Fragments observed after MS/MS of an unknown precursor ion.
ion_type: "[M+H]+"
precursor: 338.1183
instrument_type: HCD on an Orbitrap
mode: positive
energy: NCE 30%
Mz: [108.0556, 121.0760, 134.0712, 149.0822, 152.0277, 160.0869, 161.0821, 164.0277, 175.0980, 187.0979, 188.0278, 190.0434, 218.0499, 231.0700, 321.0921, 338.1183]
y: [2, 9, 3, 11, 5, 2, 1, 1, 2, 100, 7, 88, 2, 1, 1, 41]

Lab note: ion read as [M+H]+, so M = 338.1183 - 1.0073 = 337.1110 Da.
Neutral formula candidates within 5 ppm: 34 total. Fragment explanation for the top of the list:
C16H15N7S +0.2 ppm, 100%
C15H17ClFN5O +1.4 ppm, 99%
C13H16FN7OS -3.2 ppm, 99%
C8H19F3N5O4P -4.9 ppm, 88%
Fragment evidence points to C16H15N7S; deviation +0.2 ppm, 13 rings plus double bonds.
Major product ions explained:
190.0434 C9H8N3S+, loss of C7H8N4
188.0278 C9H6N3S+, loss of C7H10N4
187.0979 C10H11N4+, loss of C6H5N3S
152.0277 C6H6N3S+, loss of C10H10N4
149.0822 C7H9N4+, loss of C9H7N3S
For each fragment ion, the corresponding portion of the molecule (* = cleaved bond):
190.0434 *C1CN(c2ncnc3ccsc23)C1
188.0278 *C1CN(c2ncnc3ccsc23)C1
187.0979 *CC(C*)Nc1cc(C)nc2ccnn12
152.0277 *N(*)c1ncnc2ccsc12
Output: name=N-{5-methylpyrazolo[1,5-a]pyrimidin-7-yl}-1-{thieno[3,2-d]pyrimidin-4-yl}azetidin-3-amine; formula=C16H15N7S; smiles=Cc1cc(NC2CN(c3ncnc4ccsc34)C2)n2nccc2n1
